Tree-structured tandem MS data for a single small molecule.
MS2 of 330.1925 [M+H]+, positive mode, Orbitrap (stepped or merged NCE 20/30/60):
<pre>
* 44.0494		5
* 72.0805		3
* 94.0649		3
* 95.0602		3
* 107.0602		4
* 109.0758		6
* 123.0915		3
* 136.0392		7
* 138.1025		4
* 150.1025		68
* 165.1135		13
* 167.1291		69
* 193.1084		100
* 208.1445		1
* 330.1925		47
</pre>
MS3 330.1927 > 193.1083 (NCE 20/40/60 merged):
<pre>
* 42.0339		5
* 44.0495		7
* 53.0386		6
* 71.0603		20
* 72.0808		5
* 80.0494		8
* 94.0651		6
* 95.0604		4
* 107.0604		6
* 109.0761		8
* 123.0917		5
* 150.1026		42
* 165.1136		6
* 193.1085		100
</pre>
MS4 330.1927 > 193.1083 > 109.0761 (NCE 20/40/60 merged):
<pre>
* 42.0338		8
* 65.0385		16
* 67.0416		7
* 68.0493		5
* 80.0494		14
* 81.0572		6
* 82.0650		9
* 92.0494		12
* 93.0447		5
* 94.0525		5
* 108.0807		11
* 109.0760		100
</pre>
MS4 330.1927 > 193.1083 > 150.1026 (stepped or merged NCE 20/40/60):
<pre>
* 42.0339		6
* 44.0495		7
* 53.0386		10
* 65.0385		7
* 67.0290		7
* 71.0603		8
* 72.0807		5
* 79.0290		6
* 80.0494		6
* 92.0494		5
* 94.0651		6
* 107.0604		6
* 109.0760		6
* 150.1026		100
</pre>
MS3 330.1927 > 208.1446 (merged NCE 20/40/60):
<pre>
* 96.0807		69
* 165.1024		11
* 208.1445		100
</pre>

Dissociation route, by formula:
C17H24N5O2+ -(C8H11NO)-> C9H13N4O+ -(C3H4N2O)-> C6H9N2+
C17H24N5O2+ -(C8H11NO)-> C9H13N4O+ -(CHNO)-> C8H12N3+
- Empirical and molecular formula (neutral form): C17H23N5O2
- Identify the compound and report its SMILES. CCOc1ccccc1NC(=O)NCc1cc(C)nc(N(C)C)n1
